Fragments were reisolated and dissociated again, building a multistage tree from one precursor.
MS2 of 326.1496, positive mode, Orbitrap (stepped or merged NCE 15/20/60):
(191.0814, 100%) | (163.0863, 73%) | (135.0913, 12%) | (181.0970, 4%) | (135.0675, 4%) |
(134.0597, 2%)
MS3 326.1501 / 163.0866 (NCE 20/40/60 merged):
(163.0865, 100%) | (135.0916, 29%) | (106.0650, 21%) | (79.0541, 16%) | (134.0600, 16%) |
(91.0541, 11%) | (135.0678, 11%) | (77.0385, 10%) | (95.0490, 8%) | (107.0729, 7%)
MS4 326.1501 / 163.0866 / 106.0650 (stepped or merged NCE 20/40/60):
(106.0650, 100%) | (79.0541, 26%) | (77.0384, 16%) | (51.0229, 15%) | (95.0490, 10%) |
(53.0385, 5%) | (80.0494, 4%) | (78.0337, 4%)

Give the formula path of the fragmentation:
C18H20N3O3+, minus C9H9NO2 gives C9H11N2O+, minus C2H3NO gives C7H8N+
1. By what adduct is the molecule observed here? [M+H]+
2. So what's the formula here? C18H19N3O3
3. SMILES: CC(=O)c1ccc(NC(=O)Cn2nc3c(cc2=O)CCCC3)cc1
